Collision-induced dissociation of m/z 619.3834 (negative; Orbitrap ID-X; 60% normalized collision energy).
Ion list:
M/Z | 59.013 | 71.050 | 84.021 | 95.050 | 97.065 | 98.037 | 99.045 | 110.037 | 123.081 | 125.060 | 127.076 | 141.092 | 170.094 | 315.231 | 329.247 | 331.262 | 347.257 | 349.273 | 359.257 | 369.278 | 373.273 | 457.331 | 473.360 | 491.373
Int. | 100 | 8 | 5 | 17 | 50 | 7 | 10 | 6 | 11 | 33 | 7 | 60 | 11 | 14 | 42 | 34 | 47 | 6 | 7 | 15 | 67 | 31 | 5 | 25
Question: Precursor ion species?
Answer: [M-H]-
Question: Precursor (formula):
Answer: C35H55O9-
Question: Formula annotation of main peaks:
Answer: 373.273 C24H37O3-; 141.092 C8H13O2-; 59.013 C2H3O2-
Question: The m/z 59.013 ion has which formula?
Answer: C2H3O2-
Question: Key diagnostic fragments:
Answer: 59.013 = acetate or sugar cross-ring ion
Question: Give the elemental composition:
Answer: C35H56O9
Question: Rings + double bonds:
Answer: 8
Question: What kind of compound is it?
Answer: Lipids and lipid-like molecules > Prenol lipids > Triterpenoids
Question: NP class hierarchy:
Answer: Terpenoids / Triterpenoids / Dammarane and Protostane triterpenoids
Question: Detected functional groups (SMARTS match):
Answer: carboxylic acid; ester; alcohol; steroid-type tetracycle
Question: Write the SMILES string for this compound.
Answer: C=C(C)C(O)CCC(C)(O)C1(O)CCC2(C)C1C(OC(C)=O)CC1C3(C)CCC(OC(=O)CC(=O)O)C(C)(C)C3CCC12C
